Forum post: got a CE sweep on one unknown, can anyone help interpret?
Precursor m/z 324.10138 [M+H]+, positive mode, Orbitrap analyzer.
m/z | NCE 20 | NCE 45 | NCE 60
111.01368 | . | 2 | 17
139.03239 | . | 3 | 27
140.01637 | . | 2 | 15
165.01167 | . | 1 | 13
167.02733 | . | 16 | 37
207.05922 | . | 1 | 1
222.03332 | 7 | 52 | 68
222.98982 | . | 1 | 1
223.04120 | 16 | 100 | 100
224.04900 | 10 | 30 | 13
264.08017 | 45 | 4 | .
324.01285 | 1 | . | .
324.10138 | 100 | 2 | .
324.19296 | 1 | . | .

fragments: 264.08017 C12H14N3O2S+; 224.04900 C9H10N3O2S+; 222.03332 C9H8N3O2S+
formula: C14H17N3O4S
smiles: C(CC)(Sc1ccnc2c1c(=O)n(C)c(=O)n2C)C(=O)OC
